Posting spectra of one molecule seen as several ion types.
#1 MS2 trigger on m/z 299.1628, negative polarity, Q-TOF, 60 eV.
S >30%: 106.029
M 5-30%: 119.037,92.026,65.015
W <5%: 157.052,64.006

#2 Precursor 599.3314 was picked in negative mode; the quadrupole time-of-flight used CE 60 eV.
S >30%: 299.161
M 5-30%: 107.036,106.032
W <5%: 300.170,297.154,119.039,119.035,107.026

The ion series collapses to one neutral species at 300.1701 from 299.1628 as [M-H]-; 300.1693 from 599.3314 as [2M-H]-.
- Provide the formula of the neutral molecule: C15H20N6O
- Product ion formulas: from the [2M-H]- precursor, 299.161 C15H19N6O-, 119.039 C7H5NO-, 119.035 C5H3N4-, 107.036 C4H3N4-, 107.026 C5H3N2O-
- Elucidated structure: CCn1cc(C2OCCCC2CNc2[nH]ncc2C#N)cn1
